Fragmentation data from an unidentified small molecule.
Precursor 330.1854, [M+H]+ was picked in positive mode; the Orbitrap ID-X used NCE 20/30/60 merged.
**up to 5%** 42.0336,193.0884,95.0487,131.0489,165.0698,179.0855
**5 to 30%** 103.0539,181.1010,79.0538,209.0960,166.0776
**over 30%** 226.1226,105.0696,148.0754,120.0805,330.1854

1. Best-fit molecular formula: C23H23NO
2. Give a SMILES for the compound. c1cccc(C(C)(C(=O)NC(C)c2ccccc2)c2ccccc2)c1
